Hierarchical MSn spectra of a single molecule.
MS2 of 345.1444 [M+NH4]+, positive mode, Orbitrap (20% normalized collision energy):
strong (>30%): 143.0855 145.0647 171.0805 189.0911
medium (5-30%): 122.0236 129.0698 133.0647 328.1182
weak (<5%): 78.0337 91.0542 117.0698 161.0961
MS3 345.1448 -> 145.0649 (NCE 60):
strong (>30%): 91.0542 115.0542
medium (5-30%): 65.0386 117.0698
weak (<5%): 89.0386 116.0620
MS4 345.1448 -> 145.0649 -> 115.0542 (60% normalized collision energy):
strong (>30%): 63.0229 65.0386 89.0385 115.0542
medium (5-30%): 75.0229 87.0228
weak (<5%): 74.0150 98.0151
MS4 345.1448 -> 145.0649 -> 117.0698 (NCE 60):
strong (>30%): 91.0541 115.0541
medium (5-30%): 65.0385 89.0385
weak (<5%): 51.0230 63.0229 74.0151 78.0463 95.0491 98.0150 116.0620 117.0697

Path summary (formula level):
C18H21N2O5+ -(C8H12N2O4)-> C10H9O+ -(CH2O)-> C9H7+
C18H21N2O5+ -(C8H12N2O4)-> C10H9O+ -(CO)-> C9H9+
Question: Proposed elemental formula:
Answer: C18H17NO5
Question: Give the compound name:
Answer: 3BDO
Question: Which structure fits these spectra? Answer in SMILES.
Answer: c1ccc([N+](=O)[O-])c(OCC2CC(Cc3ccccc3)C(=O)O2)c1
